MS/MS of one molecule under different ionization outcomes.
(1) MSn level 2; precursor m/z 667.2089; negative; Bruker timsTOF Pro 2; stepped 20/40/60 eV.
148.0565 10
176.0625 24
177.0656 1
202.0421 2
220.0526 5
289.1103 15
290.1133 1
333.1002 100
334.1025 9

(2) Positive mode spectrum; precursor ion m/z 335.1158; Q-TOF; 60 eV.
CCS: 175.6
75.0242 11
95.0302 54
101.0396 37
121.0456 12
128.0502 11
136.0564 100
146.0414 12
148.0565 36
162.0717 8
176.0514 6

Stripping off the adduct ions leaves 334.1081 from 667.2089 as [2M-H]-; 334.1085 from 335.1158 as [M+H]+.
Question: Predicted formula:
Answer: C15H15FN4O4
Question: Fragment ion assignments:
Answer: from the [2M-H]- precursor, 333.1002 C15H14FN4O4-; 176.0625 C9H7FN3-
Question: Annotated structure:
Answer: Cc1c(C(=O)N2CCOCC2C(=O)O)nnn1-c1ccc(F)cc1
Question: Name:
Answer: 4-[1-(4-fluorophenyl)-5-methyl-1H-1,2,3-triazole-4-carbonyl]morpholine-3-carboxylic acid
